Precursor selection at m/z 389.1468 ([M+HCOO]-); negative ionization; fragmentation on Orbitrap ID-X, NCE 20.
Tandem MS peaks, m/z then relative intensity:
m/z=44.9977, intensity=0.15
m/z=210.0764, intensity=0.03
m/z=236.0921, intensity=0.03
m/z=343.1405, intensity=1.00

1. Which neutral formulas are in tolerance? C17H20N4O4 (+0.4 ppm), C13H25FO9 (+1.0 ppm), C10H26ClN6O3P (-1.9 ppm); 33 CHNOPSFCl formulas within 5 ppm
2. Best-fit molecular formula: C17H20N4O4
3. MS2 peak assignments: 343.1405 C17H19N4O4-, 210.0764 C10H12NO4-
4. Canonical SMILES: O(C)c1cc(C(=O)NC2CN(c3cnccn3)C2)cc(OC)c1OC
